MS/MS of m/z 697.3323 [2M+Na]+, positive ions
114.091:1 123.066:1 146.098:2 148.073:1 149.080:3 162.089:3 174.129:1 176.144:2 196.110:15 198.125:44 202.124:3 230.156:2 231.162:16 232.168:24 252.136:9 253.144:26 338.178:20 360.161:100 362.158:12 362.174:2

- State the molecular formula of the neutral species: C18H27NO3S
- Major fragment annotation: 360.161 C18H27NNaO3S+, 252.136 C15H19NNaO+, 198.125 C12H17NNa+, 196.110 C12H15NNa+, 162.089 C8H13NNaO+
- Record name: 1-(4-phenylazepan-1-yl)-2-(propane-2-sulfonyl)propan-1-one
- Compound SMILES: CC(C)S(=O)(=O)C(C)C(=O)N1CCCC(c2ccccc2)CC1
- MS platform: Bruker timsTOF Pro 2
- Energy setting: 60 eV
- Collision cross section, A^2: 261.7
